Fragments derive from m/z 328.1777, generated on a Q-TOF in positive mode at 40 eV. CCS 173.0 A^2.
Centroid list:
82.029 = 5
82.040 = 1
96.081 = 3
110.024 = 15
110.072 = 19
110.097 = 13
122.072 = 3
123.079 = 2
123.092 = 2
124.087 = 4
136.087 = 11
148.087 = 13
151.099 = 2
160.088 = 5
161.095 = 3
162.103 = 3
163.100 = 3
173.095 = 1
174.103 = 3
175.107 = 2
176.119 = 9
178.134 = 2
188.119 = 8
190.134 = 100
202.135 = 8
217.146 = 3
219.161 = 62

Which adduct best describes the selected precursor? [M+H]+
Major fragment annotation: 219.161 C12H19N4+, 190.134 C11H16N3+, 110.097 C7H12N+, 110.072 C5H8N3+, 110.024 C5H4NO2+
Predicted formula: C17H21N5O2
Which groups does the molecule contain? amide; pyrrolidine
Resolved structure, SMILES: O=C(Cc1ccon1)N1CC(c2nc(C3CC3)n[nH]2)C(C2CC2)C1
